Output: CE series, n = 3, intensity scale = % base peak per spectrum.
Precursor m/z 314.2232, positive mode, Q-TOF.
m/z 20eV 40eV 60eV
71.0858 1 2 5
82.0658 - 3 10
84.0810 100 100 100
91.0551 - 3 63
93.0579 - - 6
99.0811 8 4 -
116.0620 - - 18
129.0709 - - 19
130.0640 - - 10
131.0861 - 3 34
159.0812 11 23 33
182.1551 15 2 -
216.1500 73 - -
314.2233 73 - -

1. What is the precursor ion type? [M+H]+
2. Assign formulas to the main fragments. 216.1500 C13H18N3+; 182.1551 C11H20NO+; 131.0861 C10H11+; 130.0640 C9H8N+; 129.0709 C10H9+; 116.0620 C9H8+; 91.0551 C7H7+; 84.0810 C5H10N+
3. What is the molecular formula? C19H27N3O
4. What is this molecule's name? 2-(4-{[1-(3,3-dimethylbutanoyl)piperidin-4-yl]amino}phenyl)acetonitrile
5. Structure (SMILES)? CC(C)(C)CC(=O)N1CCC(Nc2ccc(CC#N)cc2)CC1
